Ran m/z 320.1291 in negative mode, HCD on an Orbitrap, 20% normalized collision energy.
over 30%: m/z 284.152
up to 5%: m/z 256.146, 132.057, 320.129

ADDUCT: [M+Cl]-
FORMULA: C15H19N5O
FRAGMENTS: 284.152 C15H18N5O-
SMILES: c1ccc(-n2cnnn2)cc1NC(=O)CC1CCCCC1
NAME: 2-CYCLOHEXYL-N-[3-(1H-1,2,3,4-TETRAAZOL-1-YL)PHENYL]ACETAMIDE
